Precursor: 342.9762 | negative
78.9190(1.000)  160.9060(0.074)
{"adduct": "[M-H]-", "formula": "C12H13BrN2O3S", "fragments": "160.9060 C4H2BrS-; 78.9190 Br-", "diagnostic_ions": "78.9190 = bromide", "smiles": "C1(NC(=O)c2sccc2Br)CC(=O)N(C(C)C)C1=O", "instrument": "Bruker timsTOF Pro 2", "collision_energy": "60 eV", "ccs": "168.9"}
